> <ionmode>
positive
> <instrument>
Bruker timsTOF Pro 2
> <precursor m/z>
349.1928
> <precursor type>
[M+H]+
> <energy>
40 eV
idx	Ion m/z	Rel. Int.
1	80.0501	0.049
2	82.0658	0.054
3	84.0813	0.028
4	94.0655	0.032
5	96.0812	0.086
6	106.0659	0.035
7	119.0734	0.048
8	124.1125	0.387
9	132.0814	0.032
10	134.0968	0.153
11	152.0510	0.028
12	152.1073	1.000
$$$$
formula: C19H25FN2O3
smiles: CCOC(=O)c1ccc(F)c(C)c1NC(=O)C1CCN(C2CC2)CC1
